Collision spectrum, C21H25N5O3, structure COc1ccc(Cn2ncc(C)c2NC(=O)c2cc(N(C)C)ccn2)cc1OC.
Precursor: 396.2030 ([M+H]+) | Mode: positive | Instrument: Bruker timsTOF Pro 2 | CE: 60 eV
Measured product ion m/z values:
**>30%** 107.050 / 151.076
**5-30%** 77.040 / 90.047 / 91.054 / 106.042 / 108.057 / 135.045 / 136.052
**<5%** 79.055 / 80.063 / 105.034
CCS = 182.2
